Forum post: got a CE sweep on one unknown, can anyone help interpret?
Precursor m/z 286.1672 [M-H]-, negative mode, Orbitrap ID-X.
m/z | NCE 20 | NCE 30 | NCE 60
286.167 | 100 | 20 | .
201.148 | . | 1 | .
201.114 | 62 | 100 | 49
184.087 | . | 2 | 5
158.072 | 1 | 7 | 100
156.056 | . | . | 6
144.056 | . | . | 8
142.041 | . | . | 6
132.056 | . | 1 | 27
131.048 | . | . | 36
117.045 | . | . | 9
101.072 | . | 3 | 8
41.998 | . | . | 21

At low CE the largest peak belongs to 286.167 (C15H20N5O-); by high CE, 158.072 (C9H8N3-) is largest.
{"fragments": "201.114 C11H13N4-, 158.072 C9H8N3-, 132.056 C7H6N3-, 131.048 C7H5N3-, 41.998 CNO-", "formula": "C15H21N5O", "smiles": "CN(C)CC(=O)N1CCN(c2cccc3[nH]cnc23)CC1"}
